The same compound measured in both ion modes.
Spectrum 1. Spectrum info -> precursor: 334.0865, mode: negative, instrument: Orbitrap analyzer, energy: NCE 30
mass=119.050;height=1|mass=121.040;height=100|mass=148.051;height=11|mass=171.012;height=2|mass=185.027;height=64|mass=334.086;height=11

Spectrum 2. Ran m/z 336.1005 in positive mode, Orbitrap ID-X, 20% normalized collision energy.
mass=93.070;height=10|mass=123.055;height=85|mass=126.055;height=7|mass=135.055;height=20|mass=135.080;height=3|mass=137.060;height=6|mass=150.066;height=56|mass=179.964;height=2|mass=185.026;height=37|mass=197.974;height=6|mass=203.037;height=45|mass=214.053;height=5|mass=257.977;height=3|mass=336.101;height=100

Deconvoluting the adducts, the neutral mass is 335.0938 from 334.0865 as [M-H]-; 335.0932 from 336.1005 as [M+H]+.
Neutral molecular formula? C15H17N3O4S
What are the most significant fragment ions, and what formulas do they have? from the [M+H]+ precursor, 185.026 C8H9O3S+, 150.066 C7H8N3O+, 135.055 C7H7N2O+, 123.055 C6H7N2O+, 93.070 C7H9+
Write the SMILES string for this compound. O(C)c1ccc(C)cc1S(=O)(=O)N1CCc2nc[nH]c(=O)c2C1
